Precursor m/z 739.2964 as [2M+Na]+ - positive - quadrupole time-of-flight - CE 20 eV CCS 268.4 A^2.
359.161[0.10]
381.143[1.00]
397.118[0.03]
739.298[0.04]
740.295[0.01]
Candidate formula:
C19H22N2O5
Fragment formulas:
381.143 C19H22N2NaO5+
Calc. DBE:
10
